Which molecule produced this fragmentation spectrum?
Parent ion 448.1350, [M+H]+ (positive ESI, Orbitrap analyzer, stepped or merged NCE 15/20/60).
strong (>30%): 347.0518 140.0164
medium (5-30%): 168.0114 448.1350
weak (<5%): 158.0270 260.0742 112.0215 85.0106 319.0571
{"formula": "C21H25N3O4S2", "smiles": "CCOc1ccc(-n2c(SCC(=O)NCC3CCCO3)nc3c(c2=O)SCC3)cc1"}
